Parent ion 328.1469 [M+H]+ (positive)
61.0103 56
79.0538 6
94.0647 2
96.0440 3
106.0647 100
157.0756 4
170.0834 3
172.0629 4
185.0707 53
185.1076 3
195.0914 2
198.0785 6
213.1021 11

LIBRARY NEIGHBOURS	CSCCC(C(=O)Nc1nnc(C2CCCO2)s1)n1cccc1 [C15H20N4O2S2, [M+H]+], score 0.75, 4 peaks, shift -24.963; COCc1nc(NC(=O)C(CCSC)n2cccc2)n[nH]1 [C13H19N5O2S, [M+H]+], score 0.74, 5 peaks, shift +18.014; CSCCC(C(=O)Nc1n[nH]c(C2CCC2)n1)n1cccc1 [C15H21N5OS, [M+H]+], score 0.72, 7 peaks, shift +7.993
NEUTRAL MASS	327.1405
CANDIDATE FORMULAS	C17H23ClFNO2 (-1.6 ppm), C10H17N9O4 (-2.2 ppm), C18H21N3OS (-2.8 ppm); 21 CHNOPSFCl formulas within 5 ppm
FORMULA	C18H21N3OS
FRAGMENTS	213.1021 C13H13N2O+; 198.0785 C12H10N2O+; 185.0707 C11H9N2O+; 172.0629 C10H8N2O+; 157.0756 C10H9N2+; 106.0647 C7H8N+; 79.0538 C6H7+; 61.0103 C2H5S+
SMILES	CSCCC(C(=O)Nc1ccc2c(ccn2C)c1)n1cccc1
INSTRUMENT	Orbitrap ID-X
COLLISION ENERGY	NCE 60
